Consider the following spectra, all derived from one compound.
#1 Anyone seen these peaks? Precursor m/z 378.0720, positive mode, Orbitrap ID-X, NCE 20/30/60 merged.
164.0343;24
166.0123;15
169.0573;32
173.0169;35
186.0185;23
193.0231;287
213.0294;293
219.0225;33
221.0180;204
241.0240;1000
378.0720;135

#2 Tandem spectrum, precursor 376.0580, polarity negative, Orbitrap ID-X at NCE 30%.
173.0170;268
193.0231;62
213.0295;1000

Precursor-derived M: 377.0647 from 378.0720 as [M+H]+; 377.0653 from 376.0580 as [M-H]-.
{"formula": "C17H13F2N3O3S", "fragments": "from the [M-H]- precursor, 213.0295 C9H7F2N2S-", "smiles": "Cc1cc(C(F)F)nc2sc(C(=O)Nc3ccc4c(c3)OCO4)c(N)c12"}
